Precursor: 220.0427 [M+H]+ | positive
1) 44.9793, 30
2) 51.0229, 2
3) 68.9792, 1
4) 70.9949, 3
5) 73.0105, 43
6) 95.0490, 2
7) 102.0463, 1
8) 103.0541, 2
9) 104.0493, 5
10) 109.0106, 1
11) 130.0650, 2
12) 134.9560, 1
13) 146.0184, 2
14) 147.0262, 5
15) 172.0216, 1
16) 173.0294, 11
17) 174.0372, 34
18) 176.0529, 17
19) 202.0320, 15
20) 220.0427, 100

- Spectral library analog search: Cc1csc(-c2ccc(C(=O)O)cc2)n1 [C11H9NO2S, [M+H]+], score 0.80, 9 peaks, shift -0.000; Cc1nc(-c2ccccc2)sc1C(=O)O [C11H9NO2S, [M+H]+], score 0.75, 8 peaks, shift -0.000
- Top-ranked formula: C11H9NO2S
- Precursor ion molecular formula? C11H10NO2S+
- SMILES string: Cc1cnc(-c2cccc(C(=O)O)c2)s1
- Which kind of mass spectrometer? Orbitrap ID-X, MSn scans merged into one pseudo-MS2
- Energy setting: NCE 20/40/45/60 merged
